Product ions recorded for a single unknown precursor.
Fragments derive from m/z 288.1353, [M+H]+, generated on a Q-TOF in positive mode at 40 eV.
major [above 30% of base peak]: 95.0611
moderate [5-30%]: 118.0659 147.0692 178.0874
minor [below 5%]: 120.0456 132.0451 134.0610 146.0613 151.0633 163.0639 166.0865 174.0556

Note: [M+H]+ assumed; M = 288.1353 - 1.0073 = 287.1280 Da.
Mass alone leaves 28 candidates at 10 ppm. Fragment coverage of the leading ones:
C15H17N3O3 +3.6 ppm, 100%
C9H18N7O2P +7.2 ppm, 100%
C8H14FN9O2 +9.0 ppm, 100%
Fragment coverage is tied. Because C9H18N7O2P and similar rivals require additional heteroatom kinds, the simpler C15H17N3O3 is chosen (+3.6 ppm; RDBE 9).
Product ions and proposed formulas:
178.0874 C10H12NO2+, loss of C5H6N2O
147.0692 C9H9NO+, loss of C6H9N2O2
146.0613 C9H8NO+, loss of C6H10N2O2
118.0659 C8H8N+, loss of C7H10N2O3
95.0611 C5H7N2+, loss of C10H11NO3
Portions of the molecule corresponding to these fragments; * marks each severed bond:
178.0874 *CC(=O)N(C)c1ccc(C(*)=O)cc1
147.0692 *CC(=O)N(C)c1ccc(*)cc1
146.0613 *CC(=O)N(C)c1ccc(*)cc1
95.0611 *Cn1cc(C)cn1
Formula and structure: C15H17N3O3; c1(C)cnn(CC(=O)N(C)c2ccc(C(=O)OC)cc2)c1
